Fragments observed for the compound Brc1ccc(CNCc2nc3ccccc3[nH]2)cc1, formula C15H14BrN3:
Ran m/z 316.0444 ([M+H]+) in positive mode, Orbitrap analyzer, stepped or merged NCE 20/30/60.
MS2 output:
	[90.046, 5] C7H6+
	[104.049, 9] C7H6N+
	[119.060, 44] C7H7N2+
	[131.060, 100] C8H7N2+
	[168.965, 55] C7H6Br+
	[219.092, 29] C15H11N2+
	[220.100, 52] C15H12N2+
	[299.018, 4] C15H12BrN2+
	[316.044, 50] C15H15BrN3+
